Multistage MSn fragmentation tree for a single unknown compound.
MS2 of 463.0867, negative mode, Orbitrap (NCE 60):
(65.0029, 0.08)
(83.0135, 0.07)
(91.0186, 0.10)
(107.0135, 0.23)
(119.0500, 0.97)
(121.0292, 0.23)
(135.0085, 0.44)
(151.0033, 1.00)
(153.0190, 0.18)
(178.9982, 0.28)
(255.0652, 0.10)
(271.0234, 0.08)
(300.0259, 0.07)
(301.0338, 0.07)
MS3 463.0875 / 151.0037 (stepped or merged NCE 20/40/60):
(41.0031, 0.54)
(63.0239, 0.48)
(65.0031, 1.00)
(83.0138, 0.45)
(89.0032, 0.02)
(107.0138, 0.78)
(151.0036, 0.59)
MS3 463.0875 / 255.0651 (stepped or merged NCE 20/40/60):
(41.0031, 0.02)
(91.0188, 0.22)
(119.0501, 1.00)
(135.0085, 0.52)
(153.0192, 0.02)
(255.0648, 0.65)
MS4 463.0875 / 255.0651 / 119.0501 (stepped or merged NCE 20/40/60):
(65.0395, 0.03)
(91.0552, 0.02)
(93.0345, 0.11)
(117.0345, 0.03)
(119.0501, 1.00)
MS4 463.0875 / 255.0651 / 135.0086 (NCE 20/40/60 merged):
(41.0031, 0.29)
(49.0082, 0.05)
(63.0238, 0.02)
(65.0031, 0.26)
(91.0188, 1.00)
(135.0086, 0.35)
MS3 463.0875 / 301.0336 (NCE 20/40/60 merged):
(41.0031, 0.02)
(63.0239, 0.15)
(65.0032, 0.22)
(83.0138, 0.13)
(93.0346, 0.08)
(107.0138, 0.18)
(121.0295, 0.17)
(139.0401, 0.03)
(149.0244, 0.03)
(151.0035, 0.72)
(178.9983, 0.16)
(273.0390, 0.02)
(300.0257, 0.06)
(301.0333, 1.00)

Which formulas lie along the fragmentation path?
C21H19O12-, minus C6H8O8 gives C15H11O4-, minus C8H8O gives C7H3O3-
C21H19O12-, minus C6H10O5 gives C15H9O7-
- Which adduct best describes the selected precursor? [M-H]-
- Determine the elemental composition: C21H20O12
- What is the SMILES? O=c1c(O)c(-c2ccc(OC3OC(CO)C(O)C(O)C3O)c(O)c2)oc2cc(O)cc(O)c12
- Annotated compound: Spiraeoside
- Which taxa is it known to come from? Allium cepa, Filipendula ulmaria and 5 more
